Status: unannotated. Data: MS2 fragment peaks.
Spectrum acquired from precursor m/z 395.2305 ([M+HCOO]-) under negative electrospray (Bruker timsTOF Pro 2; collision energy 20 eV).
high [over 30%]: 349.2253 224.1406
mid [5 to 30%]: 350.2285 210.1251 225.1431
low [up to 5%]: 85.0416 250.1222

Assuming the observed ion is [M+HCOO]-, M is 395.2305 - 44.9982 = 350.2323 Da.
Accurate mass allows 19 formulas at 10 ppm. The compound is C18H30N4O3 (+1.4 ppm, 6 rings plus double bonds).
Candidate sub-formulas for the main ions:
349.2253 C18H29N4O3-, loss of formic acid from the adduct (CH2O2)
224.1406 C11H18N3O2-, loss of C8H13NO3
210.1251 C10H16N3O2-, loss of C9H15NO3
85.0416 C3H5N2O-, loss of C16H26N2O4
Observed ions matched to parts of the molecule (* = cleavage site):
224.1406 *NCCNC(=O)c1cc(C(CC)CC)no1
210.1251 *C(=O)NCCNC(=O)NC1CCCCC1
Final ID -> CCC(CC)c1cc(C(=O)NCCNC(=O)NC2CCCCC2)on1 | C18H30N4O3
